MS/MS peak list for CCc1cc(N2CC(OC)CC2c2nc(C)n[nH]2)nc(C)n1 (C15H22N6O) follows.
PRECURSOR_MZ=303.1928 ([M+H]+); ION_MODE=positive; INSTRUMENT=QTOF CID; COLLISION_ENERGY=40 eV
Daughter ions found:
179.1058(100.0%)
194.1294(92.3%)
162.1031(88.0%)
303.1936(76.6%)
150.1032(37.4%)
138.1030(30.2%)
134.0717(22.5%)
188.1185(20.8%)
Collision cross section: 175.0
